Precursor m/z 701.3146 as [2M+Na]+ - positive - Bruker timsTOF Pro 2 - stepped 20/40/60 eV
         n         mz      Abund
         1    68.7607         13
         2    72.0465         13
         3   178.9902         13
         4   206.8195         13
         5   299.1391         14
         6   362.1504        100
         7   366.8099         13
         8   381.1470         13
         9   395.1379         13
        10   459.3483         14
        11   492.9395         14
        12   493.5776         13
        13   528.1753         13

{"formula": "C16H25N3O3S", "smiles": "CNS(=O)(=O)Cc1ccc(CNC(=O)N2CCCCCC2)cc1"}
